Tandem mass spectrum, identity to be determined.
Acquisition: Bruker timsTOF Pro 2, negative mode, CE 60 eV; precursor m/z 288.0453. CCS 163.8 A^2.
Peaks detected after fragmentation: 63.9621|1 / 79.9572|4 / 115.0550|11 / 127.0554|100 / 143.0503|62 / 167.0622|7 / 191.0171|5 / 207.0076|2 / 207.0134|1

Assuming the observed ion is [M-H]-, M is 288.0453 + 1.0073 = 289.0526 Da.
Taking C13H11N3O3S from the 49 candidates at 10 ppm (+1.6 ppm error, RDBE 10).
Consistent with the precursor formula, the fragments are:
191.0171 C10H7O2S-, loss of C3H3N3O
127.0554 C10H7-, loss of C3H3N3O3S
79.9572 O3S-, loss of C13H10N3
Substructures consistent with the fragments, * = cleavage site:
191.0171 *S(=O)(=O)c1ccc2ccccc2c1
127.0554 *c1ccc2ccccc2c1
Formula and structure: C13H11N3O3S; Cc1nonc1NS(=O)(=O)c1ccc2ccccc2c1
